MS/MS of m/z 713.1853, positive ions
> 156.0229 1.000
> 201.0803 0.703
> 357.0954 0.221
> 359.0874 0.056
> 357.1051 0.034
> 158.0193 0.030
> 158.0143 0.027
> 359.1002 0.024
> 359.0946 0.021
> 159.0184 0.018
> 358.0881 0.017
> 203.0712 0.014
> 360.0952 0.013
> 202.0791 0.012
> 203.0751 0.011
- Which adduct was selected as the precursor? [2M+H]+
- Chemical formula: C15H18ClFN4OS
- Give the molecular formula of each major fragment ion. 201.0803 C7H13N4OS+, 156.0229 C5H6N3OS+
- Structure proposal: Cc1nnc(SC(C)c2ccc(F)c(Cl)c2)n1CC(=O)N(C)C
- MS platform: Bruker timsTOF Pro 2
- Collision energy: 40 eV
- CCS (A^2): 253.4
